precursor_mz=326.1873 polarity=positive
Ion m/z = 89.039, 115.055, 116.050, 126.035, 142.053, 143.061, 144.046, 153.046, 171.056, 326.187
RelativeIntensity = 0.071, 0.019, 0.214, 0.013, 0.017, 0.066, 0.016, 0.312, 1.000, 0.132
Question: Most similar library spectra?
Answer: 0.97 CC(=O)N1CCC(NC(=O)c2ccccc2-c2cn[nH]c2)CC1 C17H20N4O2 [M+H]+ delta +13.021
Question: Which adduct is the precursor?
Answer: [M+H]+
Question: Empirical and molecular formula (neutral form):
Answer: C19H23N3O2
Question: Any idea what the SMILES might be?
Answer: O=C(c1ccccc1-c1cn[nH]c1)N1CCOCC(C2CCC2)C1
Question: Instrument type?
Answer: Bruker timsTOF Pro 2
Question: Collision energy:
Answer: 20/40/60 eV combined
Question: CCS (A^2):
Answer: 175.2
